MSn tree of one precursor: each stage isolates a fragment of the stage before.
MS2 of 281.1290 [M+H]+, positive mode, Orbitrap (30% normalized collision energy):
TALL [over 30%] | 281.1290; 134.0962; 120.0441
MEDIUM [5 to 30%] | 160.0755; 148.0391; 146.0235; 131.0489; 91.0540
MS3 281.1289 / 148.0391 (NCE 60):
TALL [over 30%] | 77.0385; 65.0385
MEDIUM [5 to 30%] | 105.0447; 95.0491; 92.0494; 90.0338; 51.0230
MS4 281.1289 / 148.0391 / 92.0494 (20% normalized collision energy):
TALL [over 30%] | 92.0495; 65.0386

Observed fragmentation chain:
C17H17N2O2+, minus C9H11N gives C8H6NO2+, minus C2O2 gives C6H6N+
Which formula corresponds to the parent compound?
C17H16N2O2
Which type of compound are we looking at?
Benzodiazepines / 1,4-benzodiazepines
SMILES:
CN1C(=O)c2ccccc2NC(=O)C1Cc1ccccc1
Which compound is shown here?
cyclopeptine
